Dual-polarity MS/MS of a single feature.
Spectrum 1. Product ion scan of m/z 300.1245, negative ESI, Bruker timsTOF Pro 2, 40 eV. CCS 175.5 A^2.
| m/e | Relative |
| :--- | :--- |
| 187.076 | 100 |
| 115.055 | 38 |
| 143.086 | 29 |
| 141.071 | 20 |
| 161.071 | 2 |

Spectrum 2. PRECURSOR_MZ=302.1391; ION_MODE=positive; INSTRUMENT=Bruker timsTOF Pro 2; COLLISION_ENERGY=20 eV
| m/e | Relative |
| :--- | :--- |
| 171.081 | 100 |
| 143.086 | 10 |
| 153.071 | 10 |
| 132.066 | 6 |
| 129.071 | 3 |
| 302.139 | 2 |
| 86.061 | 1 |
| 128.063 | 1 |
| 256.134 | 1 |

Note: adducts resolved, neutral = 301.1318 from 300.1245 as [M-H]-, 301.1318 from 302.1391 as [M+H]+.
Question: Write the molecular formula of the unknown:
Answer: C17H19NO4
Question: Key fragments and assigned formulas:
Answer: from the [M-H]- precursor, 187.076 C12H11O2-; 143.086 C11H11-; 141.071 C11H9-; 115.055 C9H7-
Question: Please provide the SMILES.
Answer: O=C(O)C1COCCN1C(=O)C1CC12CCc1ccccc12
